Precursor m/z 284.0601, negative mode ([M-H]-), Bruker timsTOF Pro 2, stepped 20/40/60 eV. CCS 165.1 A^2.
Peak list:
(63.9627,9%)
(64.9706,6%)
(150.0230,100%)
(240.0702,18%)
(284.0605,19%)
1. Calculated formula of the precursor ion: C12H14NO5S-
2. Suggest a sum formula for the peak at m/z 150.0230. C4H8NO3S-
3. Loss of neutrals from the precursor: CO2 (carbon dioxide) to 240.0702
4. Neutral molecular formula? C12H15NO5S
5. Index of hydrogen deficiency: 6
6. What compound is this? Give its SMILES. c1(S(=O)(=O)N2CCOCC2)cc(C(=O)O)ccc1C
